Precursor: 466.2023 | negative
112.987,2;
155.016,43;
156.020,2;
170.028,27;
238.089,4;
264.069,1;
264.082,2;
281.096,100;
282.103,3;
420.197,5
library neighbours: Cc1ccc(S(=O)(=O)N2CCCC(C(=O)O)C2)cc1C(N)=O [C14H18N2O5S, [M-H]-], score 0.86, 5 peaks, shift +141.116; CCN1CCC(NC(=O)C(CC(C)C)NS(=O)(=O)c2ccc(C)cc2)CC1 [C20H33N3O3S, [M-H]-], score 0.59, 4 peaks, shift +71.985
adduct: [M+HCOO]-
formula: C21H31N3O4S
precursor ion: C22H32N3O6S-
fragments: 420.197 C21H30N3O4S-, 281.096 C13H17N2O3S-, 238.089 C12H16NO2S-, 170.028 C7H8NO2S-, 155.016 C7H7O2S-
smiles: Cc1ccc(S(=O)(=O)N2CCC(C(=O)NCCC(=O)N3CCCCC3)CC2)cc1
instrument: Bruker timsTOF Pro 2
collision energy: 40 eV
ccs: 210.1
